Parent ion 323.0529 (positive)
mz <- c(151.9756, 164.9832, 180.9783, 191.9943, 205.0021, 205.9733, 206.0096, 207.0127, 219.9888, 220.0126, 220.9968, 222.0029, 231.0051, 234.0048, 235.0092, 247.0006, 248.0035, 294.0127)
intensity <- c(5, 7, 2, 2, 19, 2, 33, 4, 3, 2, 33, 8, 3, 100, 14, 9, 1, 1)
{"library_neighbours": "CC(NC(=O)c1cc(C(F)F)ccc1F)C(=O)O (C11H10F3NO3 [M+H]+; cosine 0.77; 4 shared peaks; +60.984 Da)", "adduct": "[M+H]+", "neutral_mass": "322.0446", "formula": "C14H14N2O3S2", "name": "N-ethoxy-2-({4-methyl-5,12-dithia-3-azatricyclo[7.3.0.0,2,6]dodeca-1(9),2(6),3,7,10-pentaen-8-yl}oxy)acetamide", "smiles": "CCONC(=O)COc1cc2sc(C)nc2c2sccc12", "instrument": "Bruker timsTOF Pro 2", "collision_energy": "40 eV", "ccs": "175.6"}
